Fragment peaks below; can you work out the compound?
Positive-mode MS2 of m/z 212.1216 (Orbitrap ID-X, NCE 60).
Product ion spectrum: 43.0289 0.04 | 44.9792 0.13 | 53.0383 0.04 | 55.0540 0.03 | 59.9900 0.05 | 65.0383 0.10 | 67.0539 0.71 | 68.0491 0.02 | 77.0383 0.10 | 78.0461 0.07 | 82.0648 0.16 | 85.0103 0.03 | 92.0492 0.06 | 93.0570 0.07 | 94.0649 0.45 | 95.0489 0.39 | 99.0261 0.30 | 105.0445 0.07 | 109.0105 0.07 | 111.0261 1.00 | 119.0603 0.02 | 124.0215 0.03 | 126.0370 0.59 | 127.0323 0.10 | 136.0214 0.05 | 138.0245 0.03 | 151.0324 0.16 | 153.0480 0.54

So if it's [M+H]+, the molecule itself is 212.1216 - 1.0073 = 211.1143 Da.
Q: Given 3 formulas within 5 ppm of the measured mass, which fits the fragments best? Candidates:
C10H17N3S 0.0 ppm, 93%
C9H19ClFNO +1.9 ppm, 2%
C8H19FNO2P +2.7 ppm, 1%
Alternative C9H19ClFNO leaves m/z 126.0370 unexplained; C10H17N3S annotates it as C6H8NS+.
The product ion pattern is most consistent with C10H17N3S (mass error 0.0 ppm, RDBE 4).
With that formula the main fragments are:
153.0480 C7H9N2S+, loss of C3H9N
151.0324 C7H7N2S+, loss of C3H11N
126.0370 C6H8NS+, loss of C4H10N2
82.0648 C5H8N+, loss of C5H10N2S
67.0539 C5H7+, loss of C5H11N3S
Name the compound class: Organic nitrogen compounds > Organonitrogen compounds > Amines
Annotation: CCCNC1CCc2nc(N)sc2C1, C10H17N3S
